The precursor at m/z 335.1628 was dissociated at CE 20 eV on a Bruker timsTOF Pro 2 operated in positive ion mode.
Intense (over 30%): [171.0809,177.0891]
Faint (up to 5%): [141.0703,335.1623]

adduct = [M+H]+
candidate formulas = C10H20ClFN10 (+3.1 ppm), C18H18N6O (+3.9 ppm), C10H19F5N6O (+4.4 ppm); 46 CHNOPSFCl formulas within 10 ppm
formula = C18H18N6O
fragments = 177.0891 C7H9N6+, 171.0809 C12H11O+
rdbe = 13
smiles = c1(N)nc(NCc2c(OC)ccc3ccccc23)nc2c1cnn2C
name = N6-[(2-methoxynaphthalen-1-yl)methyl]-1-methyl-1H-pyrazolo[3,4-d]pyrimidine-4,6-diamine
